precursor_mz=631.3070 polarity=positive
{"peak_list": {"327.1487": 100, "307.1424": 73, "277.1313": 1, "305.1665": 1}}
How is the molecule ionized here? [2M+Na]+
Calculate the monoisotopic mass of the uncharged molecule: 304.1587
Formula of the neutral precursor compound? C17H21FN2O2
Output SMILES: C(CC(=O)N1CCCC(F)(CO)C1)c1ccc2[nH]ccc2c1
Which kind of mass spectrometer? Bruker timsTOF Pro 2
Energy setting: 60 eV
CCS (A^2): 232.7
